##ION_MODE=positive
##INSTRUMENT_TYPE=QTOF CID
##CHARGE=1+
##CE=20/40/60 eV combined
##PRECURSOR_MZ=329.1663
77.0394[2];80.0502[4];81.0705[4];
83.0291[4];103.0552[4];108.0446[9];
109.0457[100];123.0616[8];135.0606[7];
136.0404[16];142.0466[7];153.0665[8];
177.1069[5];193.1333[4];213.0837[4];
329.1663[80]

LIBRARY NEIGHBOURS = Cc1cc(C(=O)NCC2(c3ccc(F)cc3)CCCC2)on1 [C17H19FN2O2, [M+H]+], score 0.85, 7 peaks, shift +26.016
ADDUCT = [M+H]+
CANDIDATE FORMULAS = C20H25O2P (-0.6 ppm), C19H21FN2O2 (+1.0 ppm), C9H22F2N8OS (-4.6 ppm), C13H23F3N2O4 (-6.0 ppm); 40 CHNOPSFCl formulas within 10 ppm
FORMULA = C19H21FN2O2
DIAGNOSTIC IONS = 109.0457 = fluorobenzyl
SMILES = CC1(Cc2ccc(F)cc2)CCCN1Cc1cncc(C(=O)O)c1
